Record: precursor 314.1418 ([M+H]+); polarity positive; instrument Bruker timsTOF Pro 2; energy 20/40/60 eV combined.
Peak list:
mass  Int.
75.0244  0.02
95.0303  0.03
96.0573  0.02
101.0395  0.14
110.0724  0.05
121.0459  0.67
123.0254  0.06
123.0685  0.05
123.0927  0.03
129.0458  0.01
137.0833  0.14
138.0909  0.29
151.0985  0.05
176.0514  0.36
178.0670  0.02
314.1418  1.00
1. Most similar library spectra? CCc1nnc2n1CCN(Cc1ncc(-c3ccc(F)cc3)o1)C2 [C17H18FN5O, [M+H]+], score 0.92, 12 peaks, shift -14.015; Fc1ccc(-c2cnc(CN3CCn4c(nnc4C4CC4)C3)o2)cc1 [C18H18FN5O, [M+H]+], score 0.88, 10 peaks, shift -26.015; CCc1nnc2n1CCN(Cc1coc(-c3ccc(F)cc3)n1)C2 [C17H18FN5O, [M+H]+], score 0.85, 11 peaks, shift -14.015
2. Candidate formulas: C16H16FN5O (+2.0 ppm), C12H24FNO5S (-4.5 ppm), C13H22F3NO2S (+7.0 ppm); 34 CHNOPSFCl formulas within 10 ppm
3. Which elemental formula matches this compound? C16H16FN5O
4. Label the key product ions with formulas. 176.0514 C10H7FNO+
5. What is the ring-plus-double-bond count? 11
6. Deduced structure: Cc1nnc2n1CCN(Cc1ncc(-c3ccc(F)cc3)o1)C2
